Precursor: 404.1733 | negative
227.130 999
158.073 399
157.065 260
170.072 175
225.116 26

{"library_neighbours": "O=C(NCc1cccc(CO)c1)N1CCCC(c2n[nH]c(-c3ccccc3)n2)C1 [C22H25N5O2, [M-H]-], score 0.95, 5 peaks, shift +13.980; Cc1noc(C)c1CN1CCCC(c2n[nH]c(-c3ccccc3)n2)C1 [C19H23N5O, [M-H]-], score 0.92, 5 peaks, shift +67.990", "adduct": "[M-H]-", "formula": "C22H23N5O3", "fragments": "227.130 C13H15N4-; 170.072 C10H8N3-; 158.073 C9H8N3-", "smiles": "C1C(c2n[nH]c(-c3ccccc3)n2)CCCN1C(=O)NCc1ccc2c(c1)OCO2", "instrument": "Bruker timsTOF Pro 2", "collision_energy": "60 eV", "ccs": "198.5"}
